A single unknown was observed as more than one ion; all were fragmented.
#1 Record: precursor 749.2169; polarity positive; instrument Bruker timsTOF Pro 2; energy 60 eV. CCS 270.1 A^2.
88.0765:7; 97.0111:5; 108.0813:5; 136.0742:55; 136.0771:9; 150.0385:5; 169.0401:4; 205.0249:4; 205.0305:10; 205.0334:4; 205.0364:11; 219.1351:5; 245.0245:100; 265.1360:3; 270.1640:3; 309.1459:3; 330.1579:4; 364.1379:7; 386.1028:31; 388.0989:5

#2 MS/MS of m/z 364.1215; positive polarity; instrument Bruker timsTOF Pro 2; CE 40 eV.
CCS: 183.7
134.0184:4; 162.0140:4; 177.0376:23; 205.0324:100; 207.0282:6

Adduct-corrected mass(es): 363.1138 from 749.2169 as [2M+Na]+, 363.1142 from 364.1215 as [M+H]+.
Question: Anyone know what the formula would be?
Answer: C18H21NO5S
Question: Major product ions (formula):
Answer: from the [2M+Na]+ precursor, 136.0771 C8H10NO+, 136.0742 C6H11NNaO+, 108.0813 C7H10N+, 88.0765 C4H10NO+
Question: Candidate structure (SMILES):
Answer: COc1ccc2sc(C(=O)N(CC(=O)O)C3CCOCC3)c(C)c2c1
